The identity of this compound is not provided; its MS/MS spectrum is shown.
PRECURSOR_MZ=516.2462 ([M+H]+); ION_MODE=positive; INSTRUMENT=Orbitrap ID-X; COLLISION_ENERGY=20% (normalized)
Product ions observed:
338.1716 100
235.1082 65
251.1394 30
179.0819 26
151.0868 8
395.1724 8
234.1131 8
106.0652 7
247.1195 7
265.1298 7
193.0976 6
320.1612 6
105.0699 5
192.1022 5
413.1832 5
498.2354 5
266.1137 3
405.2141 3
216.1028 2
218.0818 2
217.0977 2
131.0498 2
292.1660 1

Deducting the [M+H]+ adduct from the precursor gives 516.2462 - 1.0073 = 515.2389 Da.
121 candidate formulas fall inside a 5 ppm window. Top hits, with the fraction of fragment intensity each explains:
C17H39FN9O2PS2 -0.1 ppm, 98%
C25H39ClFN3O3S +0.9 ppm, 98%
C25H33N5O7 +1.8 ppm, 99%
Result: C25H33N5O7 (+1.8 ppm, RDBE 12). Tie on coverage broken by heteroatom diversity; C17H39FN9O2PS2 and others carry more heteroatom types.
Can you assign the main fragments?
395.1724 C21H23N4O4+, loss of C4H11NO3
338.1716 C16H24N3O5+, loss of C9H10N2O2
251.1394 C13H19N2O3+, loss of C12H15N3O4
235.1082 C12H15N2O3+, loss of C13H19N3O4
234.1131 C13H16NO3+, loss of C12H18N4O4
179.0819 C9H11N2O2+, loss of C16H23N3O5
151.0868 C8H11N2O+, loss of C17H23N3O6
Substructure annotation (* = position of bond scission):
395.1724 *CC(NC(=O)C(CC)NC(=O)c1ccc[nH]1)C(=O)NC(CC(*)=O)c1ccccc1
338.1716 *NC(CO)C(=O)NC(CC(=O)NC(CC)C(=O)O)c1ccccc1
251.1394 *NC(CC(=O)NC(CC)C(=O)O)c1ccccc1
234.1131 *C(CC(=O)NC(CC)C(=O)O)c1ccccc1
Compound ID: Asterinin D; molecular formula C25H33N5O7; SMILES CCC(NC(=O)CC(NC(=O)C(CO)NC(=O)C(CC)NC(=O)c1ccc[nH]1)c1ccccc1)C(=O)O
Class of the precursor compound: Organic acids and derivatives > Peptidomimetics > Hybrid peptides
